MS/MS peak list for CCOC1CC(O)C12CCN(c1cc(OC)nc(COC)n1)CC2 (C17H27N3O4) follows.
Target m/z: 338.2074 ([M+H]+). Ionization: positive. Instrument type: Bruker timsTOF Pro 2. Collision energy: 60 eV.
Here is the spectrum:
**strong (above 30% of base peak)** 82.030 94.066 [C6H8N+] 112.077 [C6H10NO+] 150.069 [C7H8N3O+] 151.076 [C9H11O2+] 182.093 [C8H12N3O2+] 216.114 [C12H14N3O+] 236.140 [C12H18N3O2+]
**medium (5-30%)** 122.072 [C6H8N3+] 123.057 [C6H7N2O+] 204.115 [C11H14N3O+]
